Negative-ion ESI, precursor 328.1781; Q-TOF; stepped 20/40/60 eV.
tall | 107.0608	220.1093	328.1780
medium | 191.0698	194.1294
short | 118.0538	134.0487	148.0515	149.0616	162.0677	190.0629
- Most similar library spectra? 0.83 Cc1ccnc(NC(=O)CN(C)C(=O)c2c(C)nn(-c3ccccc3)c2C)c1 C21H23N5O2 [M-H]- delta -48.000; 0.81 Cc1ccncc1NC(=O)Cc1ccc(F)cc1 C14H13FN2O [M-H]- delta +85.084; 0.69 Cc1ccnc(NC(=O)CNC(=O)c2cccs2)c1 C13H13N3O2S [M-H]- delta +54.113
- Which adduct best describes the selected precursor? [M-H]-
- Neutral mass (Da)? 329.1852
- Formulas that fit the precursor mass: C17H23N5O2 (+0.6 ppm), C17H31NOS2 (+2.0 ppm), C11H29Cl2N7 (-2.3 ppm), C12H23F4N5O (+4.6 ppm), C12H29FN3O4P (-7.9 ppm); 26 CHNOPSFCl formulas within 10 ppm
- Give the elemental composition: C17H23N5O2
- Assign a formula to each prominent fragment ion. 220.1093 C11H14N3O2-, 194.1294 C10H16N3O-, 191.0698 C9H9N3O2-, 162.0677 C8H8N3O-, 107.0608 C6H7N2-
- Structure, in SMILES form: CCn1nc(C)c(C(=O)N(C)CC(=O)Nc2cc(C)ccn2)c1C
